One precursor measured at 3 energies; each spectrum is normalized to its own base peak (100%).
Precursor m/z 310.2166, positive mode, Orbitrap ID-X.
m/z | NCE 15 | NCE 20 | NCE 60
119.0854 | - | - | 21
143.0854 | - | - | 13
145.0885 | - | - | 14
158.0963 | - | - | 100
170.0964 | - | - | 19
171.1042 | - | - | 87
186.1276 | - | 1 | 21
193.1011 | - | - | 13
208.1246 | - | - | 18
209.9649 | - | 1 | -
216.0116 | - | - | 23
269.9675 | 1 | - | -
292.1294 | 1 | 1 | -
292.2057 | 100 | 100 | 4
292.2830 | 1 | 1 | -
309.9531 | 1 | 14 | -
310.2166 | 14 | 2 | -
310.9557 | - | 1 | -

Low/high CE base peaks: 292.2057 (C21H26N+) / 158.0963 (C11H12N+).
Adduct: [M+H]+
Fragments: 292.2057 C21H26N+; 208.1246 C16H16+; 193.1011 C15H13+; 186.1276 C13H16N+; 171.1042 C12H13N+; 170.0964 C12H12N+; 158.0963 C11H12N+; 145.0885 C10H11N+
Formula: C21H27NO
Smiles: Cc1cc(C)cc(C(O)(c2cc(C)cc(C)c2)C2CCCN2)c1
